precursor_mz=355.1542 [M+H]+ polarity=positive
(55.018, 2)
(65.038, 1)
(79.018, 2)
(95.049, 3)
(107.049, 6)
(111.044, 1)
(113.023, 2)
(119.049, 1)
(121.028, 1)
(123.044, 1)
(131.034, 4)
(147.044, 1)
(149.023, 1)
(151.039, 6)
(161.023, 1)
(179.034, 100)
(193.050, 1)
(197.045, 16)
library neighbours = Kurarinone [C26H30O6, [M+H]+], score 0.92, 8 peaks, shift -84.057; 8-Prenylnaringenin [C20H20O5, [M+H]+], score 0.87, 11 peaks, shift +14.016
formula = C21H22O5
fragments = 179.034 C9H7O4+; 151.039 C8H7O3+; 107.049 C7H7O+
class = Flavonoids / Flavans
np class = Shikimates and Phenylpropanoids / Flavonoids / Flavanones
name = Isoxanthohumol(Sophora)
smiles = COc1cc(O)c(CC=C(C)C)c2c1C(=O)CC(c1ccc(O)cc1)O2
main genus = Humulus
instrument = Orbitrap ID-X
collision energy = NCE 60
